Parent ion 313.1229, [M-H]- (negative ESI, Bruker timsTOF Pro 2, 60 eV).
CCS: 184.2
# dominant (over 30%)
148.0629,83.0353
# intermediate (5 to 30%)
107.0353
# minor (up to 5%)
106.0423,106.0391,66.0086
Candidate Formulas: C14H20ClFN4O (-2.5 ppm), C15H15FN6O (+3.3 ppm), C12H21F3N2O2S (+8.3 ppm); 48 CHNOPSFCl formulas within 10 ppm
Formula: C15H15FN6O
Precursor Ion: C15H14FN6O-
Fragments: 148.0629 C6H6N5-
Smiles: c1c(F)cccc1C(=O)NCCNc1cc(C)nc2ncnn12
